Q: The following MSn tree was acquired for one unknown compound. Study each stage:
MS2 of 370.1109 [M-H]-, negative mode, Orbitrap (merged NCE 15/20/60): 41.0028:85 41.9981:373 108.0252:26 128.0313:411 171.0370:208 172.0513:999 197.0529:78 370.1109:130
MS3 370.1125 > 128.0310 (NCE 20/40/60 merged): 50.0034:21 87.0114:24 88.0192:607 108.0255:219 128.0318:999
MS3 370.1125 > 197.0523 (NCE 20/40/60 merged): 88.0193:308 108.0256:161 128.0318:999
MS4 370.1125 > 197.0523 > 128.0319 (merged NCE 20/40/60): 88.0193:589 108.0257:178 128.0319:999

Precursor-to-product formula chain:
C18H14F2N5O2- -(C12H10N4O2)-> C6H4F2N-
{"formula": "C18H15F2N5O2", "smiles": "O=C(NCCn1nc(-c2cccnc2)ccc1=O)Nc1ccc(F)cc1F"}
